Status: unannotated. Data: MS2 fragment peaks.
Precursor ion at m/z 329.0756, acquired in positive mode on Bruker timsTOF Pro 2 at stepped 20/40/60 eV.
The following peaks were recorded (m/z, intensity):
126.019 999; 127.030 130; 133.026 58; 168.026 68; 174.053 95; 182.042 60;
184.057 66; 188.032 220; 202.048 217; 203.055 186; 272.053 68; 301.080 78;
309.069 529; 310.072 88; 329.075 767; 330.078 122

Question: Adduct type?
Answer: [M+H]+
Question: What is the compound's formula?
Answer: C14H11F3N2O4
Question: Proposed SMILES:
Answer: COc1cc(C(=O)N2CCOc3c2cccc3C(F)(F)F)on1
